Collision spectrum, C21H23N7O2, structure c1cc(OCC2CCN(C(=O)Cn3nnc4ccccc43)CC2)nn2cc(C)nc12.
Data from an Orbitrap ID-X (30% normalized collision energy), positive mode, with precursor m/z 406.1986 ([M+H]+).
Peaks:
strong (>30%): 229.1337 98.0963 [C6H12N+] 150.0661 [C7H8N3O+] 190.0612 406.1984 [C21H24N7O2+]
medium (5-30%): 132.0443 162.0661 [C8H8N3O+] 309.1096
